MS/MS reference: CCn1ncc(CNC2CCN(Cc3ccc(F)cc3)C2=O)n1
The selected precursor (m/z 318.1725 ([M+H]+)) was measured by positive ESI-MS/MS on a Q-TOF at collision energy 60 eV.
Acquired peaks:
82.0405	100	C3H4N3+
83.0295	3
109.0452	36	C7H6F+
110.0716	53	C5H8N3+
CCS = 175.8
